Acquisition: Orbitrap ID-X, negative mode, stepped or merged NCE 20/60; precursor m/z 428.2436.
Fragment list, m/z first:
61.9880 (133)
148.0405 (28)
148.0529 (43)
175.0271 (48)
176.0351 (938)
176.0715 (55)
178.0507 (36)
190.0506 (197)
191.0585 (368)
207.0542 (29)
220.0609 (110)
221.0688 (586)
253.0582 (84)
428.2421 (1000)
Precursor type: [M-H]-
Anyone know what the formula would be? C25H35NO5
Deduced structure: CC1CCC2C(C)(C)C(O)CCC2(C)C12Cc1c(O)cc3c(c1O2)CN(CCO)C3=O
Proper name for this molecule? Stachybotramide
